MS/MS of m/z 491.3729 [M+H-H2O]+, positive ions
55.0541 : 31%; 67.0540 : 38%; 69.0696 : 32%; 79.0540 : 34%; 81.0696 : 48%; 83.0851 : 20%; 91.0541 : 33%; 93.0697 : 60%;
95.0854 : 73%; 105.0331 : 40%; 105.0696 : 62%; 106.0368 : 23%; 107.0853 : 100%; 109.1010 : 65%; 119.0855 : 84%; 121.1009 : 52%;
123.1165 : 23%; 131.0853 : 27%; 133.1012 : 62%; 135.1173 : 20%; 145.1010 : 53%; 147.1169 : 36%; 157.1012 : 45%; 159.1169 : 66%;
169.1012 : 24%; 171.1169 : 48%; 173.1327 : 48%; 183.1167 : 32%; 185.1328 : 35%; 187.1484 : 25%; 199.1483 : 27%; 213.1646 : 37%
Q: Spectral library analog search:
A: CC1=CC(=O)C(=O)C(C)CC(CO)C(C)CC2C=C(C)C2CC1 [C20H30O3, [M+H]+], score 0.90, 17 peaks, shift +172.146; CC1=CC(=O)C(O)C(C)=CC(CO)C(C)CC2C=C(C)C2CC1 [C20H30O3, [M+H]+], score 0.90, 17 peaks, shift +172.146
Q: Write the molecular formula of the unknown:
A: C30H52O6
Q: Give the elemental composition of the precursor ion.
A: C30H51O5+
Q: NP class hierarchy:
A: Terpenoids / Triterpenoids
Q: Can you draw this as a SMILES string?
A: C1(O)CC2(C)C3=C(CCC2C(C)(C)C1O)C1(C)CCC(C(CO)CCC(O)C(C)(C)O)C1(C)C(O)C3
Q: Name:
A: Fasciculol C
Q: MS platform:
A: Orbitrap ID-X
Q: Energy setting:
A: NCE 60
